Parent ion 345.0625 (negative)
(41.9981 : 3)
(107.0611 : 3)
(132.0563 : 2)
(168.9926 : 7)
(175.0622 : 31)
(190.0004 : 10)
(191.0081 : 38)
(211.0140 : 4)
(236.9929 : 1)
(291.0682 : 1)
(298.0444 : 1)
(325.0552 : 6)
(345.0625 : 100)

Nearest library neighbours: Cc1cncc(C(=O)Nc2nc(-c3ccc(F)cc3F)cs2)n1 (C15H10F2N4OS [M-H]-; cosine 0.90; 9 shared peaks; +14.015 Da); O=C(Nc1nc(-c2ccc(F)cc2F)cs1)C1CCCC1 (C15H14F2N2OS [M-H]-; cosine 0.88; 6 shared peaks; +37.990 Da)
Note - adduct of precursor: [M-H]-
Which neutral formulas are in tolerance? C16H12F2N4OS (-0.6 ppm), C8H14ClF3N8S (-1.4 ppm), C11H7F5N8 (-4.6 ppm); 59 CHNOPSFCl formulas within 5 ppm
What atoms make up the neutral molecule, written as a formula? C16H12F2N4OS
Note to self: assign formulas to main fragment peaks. 325.0552 C16H10FN4OS-; 211.0140 C9H5F2N2S-; 191.0081 C9H4FN2S-; 190.0004 C9H3FN2S-
Moieties: amide; benzene ring; thiazole; pyrimidine; aryl fluoride
Structure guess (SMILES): Cc1ncnc(C(=O)Nc2nc(-c3ccc(F)cc3F)cs2)c1C
MS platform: Orbitrap ID-X
Collision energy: merged NCE 20/45/60
